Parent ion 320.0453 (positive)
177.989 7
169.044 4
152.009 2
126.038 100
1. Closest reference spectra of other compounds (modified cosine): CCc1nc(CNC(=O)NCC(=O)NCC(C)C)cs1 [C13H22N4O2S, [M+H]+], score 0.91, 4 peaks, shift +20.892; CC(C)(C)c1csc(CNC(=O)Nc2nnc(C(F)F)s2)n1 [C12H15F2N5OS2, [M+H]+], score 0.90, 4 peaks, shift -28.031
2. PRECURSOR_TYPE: [M+H]+
3. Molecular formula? C10H11F2N5OS2
4. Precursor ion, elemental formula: C10H12F2N5OS2+
5. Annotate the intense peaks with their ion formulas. 169.044 C7H9N2OS+
6. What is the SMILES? Cc1csc(C(C)NC(=O)Nc2nnc(C(F)F)s2)n1
7. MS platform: Bruker timsTOF Pro 2
8. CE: 40 eV
9. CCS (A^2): 167.1
